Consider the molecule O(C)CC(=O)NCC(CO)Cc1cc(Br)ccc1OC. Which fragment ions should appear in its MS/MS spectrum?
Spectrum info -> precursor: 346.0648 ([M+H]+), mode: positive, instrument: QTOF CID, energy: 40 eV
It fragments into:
mz 160.089 intensity 100 | mz 168.965 intensity 65 | mz 198.976 intensity 50 | mz 145.065 intensity 35 | mz 159.081 intensity 24 | mz 92.063 intensity 11 | mz 170.981 intensity 10 | mz 129.070 intensity 9 | mz 117.070 intensity 9 | mz 196.971 intensity 6 | mz 90.047 intensity 6 | mz 91.054 intensity 6
